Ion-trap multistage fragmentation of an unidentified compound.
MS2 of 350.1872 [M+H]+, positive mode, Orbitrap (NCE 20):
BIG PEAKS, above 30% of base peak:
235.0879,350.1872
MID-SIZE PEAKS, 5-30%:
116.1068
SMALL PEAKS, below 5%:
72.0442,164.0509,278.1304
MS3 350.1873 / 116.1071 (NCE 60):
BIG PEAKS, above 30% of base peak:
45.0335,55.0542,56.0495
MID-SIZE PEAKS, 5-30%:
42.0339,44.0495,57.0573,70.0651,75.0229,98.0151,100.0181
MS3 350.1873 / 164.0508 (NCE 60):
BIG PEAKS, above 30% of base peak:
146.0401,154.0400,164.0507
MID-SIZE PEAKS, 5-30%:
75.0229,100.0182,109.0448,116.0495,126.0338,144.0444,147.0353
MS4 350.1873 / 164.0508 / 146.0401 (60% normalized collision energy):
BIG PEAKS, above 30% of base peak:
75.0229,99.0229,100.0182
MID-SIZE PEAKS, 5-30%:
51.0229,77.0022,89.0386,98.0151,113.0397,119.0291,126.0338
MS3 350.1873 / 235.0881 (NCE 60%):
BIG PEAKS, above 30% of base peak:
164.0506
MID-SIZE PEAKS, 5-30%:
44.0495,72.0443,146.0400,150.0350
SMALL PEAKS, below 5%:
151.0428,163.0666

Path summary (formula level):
C18H25FN3O3+, minus C12H11FN2O2 gives C6H14NO+
C18H25FN3O3+, minus C9H18N2O2 gives C9H7FNO+, minus H2O gives C9H5FN+
C18H25FN3O3+, minus C6H13NO gives C12H12FN2O2+
FORMULA	C18H24FN3O3
SMILES	CC1(C)CN(CCNC(=O)C2CC(=O)Nc3cc(F)ccc32)CCO1
